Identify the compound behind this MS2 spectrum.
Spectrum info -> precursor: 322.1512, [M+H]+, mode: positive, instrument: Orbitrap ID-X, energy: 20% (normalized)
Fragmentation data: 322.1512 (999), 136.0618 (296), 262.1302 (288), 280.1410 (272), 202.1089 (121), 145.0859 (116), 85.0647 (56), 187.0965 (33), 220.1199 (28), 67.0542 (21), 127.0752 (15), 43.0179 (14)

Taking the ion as [M+H]+, the neutral mass is 322.1512 - 1.0073 = 321.1439 Da.
Candidate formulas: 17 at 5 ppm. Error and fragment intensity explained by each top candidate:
C14H19N5O4 +0.7 ppm, 100%
C12H21F2N5OS +1.4 ppm, 78%
C10H23F3N3O3P +3.1 ppm, 71%
Discriminating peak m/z 145.0859: C14H19N5O4 explains as C7H13O3+; C12H21F2N5OS has no candidate.
Looks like C14H19N5O4 is the answer: fragments fit, +0.7 ppm, RDBE 8.
Sub-formulas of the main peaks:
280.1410 C12H18N5O3+, loss of ketene (C2H2O)
262.1302 C12H16N5O2+, loss of acetic acid (C2H4O2)
202.1089 C10H12N5+, loss of C4H8O4
187.0965 C9H15O4+, loss of C5H5N5
145.0859 C7H13O3+, loss of C7H7N5O
136.0618 C5H6N5+, loss of C9H14O4
85.0647 C5H9O+, loss of C9H11N5O3
Here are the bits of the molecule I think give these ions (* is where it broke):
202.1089 *CC(C*)CCn1cnc2cnc(N)nc21
187.0965 *CCC(COC(C)=O)COC(C)=O
136.0618 *n1cnc2cnc(N)nc21
Our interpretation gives famciclovir (C14H19N5O4): CC(=O)OCC(CCn1cnc2cnc(N)nc21)COC(C)=O
State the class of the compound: Organoheterocyclic compounds > Imidazopyrimidines > Purines and purine derivatives
